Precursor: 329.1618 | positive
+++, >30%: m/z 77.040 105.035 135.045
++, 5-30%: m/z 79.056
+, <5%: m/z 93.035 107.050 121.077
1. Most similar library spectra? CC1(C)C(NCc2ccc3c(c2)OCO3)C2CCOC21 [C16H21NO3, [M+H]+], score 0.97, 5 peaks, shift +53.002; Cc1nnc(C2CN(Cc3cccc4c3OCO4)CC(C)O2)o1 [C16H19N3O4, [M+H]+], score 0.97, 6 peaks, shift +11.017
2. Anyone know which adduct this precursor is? [M+H]+
3. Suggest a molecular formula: C17H20N4O3
4. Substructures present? amide; secondary amine; benzene ring; pyrazole
5. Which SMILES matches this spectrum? NC(=O)c1cnn2c1CCC(CNCc1cccc3c1OCO3)C2
6. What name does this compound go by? 6-({[(1,3-dioxaindan-4-yl)methyl]amino}methyl)-4H,5H,6H,7H-pyrazolo[1,5-a]pyridine-3-carboxamide
7. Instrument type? Bruker timsTOF Pro 2
8. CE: 60 eV
9. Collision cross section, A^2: 169.1
